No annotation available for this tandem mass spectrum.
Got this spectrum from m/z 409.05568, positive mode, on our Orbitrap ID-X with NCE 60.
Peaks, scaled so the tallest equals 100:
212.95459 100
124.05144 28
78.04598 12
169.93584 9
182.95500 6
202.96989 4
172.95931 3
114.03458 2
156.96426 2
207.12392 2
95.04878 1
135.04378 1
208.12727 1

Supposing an [M+H]+ ion, M works out to 409.05568 - 1.0073 = 408.0484 Da.
Elemental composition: C18H18BrFN2O3, -0.2 ppm, RDBE 10.
Main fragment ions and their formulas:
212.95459 C8H6BrO2+, loss of C10H13FN2O
172.95931 C6H6BrO+, loss of C12H13FN2O2
169.93584 C6H3BrO+, loss of C12H16FN2O2
78.04598 C6H6+, loss of C12H13BrFN2O3
The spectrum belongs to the C18H18BrFN2O3 compound COc1ccc(Br)c(C(=O)N2CCC(COc3ccc(F)cn3)C2)c1.
